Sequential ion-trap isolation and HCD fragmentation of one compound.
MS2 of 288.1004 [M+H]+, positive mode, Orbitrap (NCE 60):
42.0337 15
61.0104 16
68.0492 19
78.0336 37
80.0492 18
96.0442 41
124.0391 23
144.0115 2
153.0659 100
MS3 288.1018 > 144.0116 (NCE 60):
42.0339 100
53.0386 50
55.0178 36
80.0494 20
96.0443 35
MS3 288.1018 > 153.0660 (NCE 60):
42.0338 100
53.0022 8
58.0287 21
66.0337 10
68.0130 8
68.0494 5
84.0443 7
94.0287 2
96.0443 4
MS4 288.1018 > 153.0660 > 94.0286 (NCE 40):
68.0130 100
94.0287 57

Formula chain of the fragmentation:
C11H18N3O4S+ -(C6H12N2O2)-> C5H6NO2S+
1. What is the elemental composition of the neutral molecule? C11H17N3O4S
2. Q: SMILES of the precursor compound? CNC(=O)c1cc(S(=O)(=O)N2CC(CO)C2)cn1C
